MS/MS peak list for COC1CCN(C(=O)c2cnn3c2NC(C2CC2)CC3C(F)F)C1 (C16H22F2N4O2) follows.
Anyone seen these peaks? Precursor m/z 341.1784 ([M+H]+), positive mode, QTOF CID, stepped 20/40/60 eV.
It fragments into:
MZ:102.092, int:85, ion:C5H12NO+
MZ:109.045, int:37, ion:C7H6F+
MZ:111.061, int:31, ion:C7H8F+
MZ:120.056, int:45
MZ:134.065, int:38
MZ:162.067, int:316
MZ:198.048, int:41, ion:C8H6F2N3O+
MZ:240.095, int:302, ion:C11H12F2N3O+
MZ:263.151, int:166, ion:C13H19N4O2+
MZ:341.180, int:999, ion:C16H23F2N4O2+
